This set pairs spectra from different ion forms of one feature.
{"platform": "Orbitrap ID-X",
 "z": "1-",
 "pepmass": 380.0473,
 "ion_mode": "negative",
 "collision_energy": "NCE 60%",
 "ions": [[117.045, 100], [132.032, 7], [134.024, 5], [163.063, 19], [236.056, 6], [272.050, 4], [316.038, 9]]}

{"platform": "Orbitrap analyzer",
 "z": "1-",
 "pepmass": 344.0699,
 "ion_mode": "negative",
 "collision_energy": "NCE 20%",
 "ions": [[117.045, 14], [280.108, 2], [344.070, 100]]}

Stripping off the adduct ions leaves 345.0779 from 380.0473 as [M+Cl]-; 345.0772 from 344.0699 as [M-H]-.
{"formula": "C16H15N3O4S", "fragments": "from the [M+Cl]- precursor, 272.050 C13H10N3O2S-, 117.045 C7H5N2-", "smiles": "CCOC(=O)c1ccc(NS(=O)(=O)c2c[nH]c3ncccc23)cc1"}
